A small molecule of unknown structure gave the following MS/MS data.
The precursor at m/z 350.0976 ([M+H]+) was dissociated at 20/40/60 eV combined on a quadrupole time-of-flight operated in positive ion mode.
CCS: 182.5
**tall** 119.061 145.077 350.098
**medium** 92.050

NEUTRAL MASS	349.0896
PRECURSOR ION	C16H17FN3O3S+
FRAGMENTS	119.061 C7H7N2+
FORMULA	C16H16FN3O3S
RDBE	10
GROUPS	methoxy, sulfonamide, benzene ring, pyridine, imidazole, aryl fluoride
SMILES	COc1ccc(S(=O)(=O)NCc2cn3ccc(C)cc3n2)cc1F
